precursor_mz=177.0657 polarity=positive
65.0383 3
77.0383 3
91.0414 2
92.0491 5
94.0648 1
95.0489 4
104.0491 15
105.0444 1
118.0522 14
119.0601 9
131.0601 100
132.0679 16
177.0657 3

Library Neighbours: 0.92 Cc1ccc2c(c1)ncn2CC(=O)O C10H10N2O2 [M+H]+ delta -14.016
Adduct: [M+H]+
Neutral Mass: 176.0586
Formula: C9H8N2O2
Smiles: O=C(O)Cn1cnc2ccccc21
Instrument: Orbitrap ID-X
Collision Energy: NCE 60
